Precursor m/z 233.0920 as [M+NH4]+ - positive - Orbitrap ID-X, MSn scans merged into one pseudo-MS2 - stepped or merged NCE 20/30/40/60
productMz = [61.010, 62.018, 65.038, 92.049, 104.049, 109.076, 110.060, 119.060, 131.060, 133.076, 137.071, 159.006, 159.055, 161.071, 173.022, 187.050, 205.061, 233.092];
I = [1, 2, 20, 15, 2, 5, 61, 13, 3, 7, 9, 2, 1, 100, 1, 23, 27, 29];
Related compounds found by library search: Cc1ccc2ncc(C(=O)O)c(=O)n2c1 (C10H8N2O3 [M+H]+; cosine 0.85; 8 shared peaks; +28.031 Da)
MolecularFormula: C12H9NO3
Annotation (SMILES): O=C(O)c1ncccc1Oc1ccccc1
